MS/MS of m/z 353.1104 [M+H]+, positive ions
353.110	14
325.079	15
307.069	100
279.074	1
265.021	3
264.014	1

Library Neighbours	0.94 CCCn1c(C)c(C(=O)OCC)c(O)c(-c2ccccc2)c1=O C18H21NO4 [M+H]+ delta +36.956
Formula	C15H20N4O2S2
Precursor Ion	C15H21N4O2S2+
Smiles	CCOC(=O)c1sc2nc(SC)nc3c2c1NCN3CCCC
Instrument	Orbitrap ID-X
Collision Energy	NCE 30%
